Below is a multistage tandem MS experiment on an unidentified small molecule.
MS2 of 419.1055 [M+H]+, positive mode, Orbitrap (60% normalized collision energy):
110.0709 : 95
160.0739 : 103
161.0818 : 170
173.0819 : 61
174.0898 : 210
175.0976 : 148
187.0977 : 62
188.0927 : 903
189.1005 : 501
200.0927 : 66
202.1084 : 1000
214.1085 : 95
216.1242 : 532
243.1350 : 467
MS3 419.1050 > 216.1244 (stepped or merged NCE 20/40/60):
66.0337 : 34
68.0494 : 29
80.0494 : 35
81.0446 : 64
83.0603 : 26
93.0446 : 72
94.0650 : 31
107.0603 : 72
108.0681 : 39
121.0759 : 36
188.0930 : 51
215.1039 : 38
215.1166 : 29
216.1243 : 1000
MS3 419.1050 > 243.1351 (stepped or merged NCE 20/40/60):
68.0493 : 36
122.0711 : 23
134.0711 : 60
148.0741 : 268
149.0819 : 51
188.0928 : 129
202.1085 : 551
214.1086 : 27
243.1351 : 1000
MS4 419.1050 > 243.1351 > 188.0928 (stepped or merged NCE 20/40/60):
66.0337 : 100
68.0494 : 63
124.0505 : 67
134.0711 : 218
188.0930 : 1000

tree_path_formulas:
C18H20ClN6O2S+ -(C7H6ClNO2S)-> C11H14N5+
C18H20ClN6O2S+ -(C6H5ClO2S)-> C12H15N6+ -(C3H5N)-> C9H10N5+
1. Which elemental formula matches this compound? C18H19ClN6O2S
2. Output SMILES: O=S(=O)(c1cccc(Cl)c1)N1CCN(c2cnn3c(C4CC4)nnc3c2)CC1
3. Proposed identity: 1-(3-CHLOROBENZENESULFONYL)-4-{3-CYCLOPROPYL-[1,2,4]TRIAZOLO[4,3-B]PYRIDAZIN-7-YL}PIPERAZINE
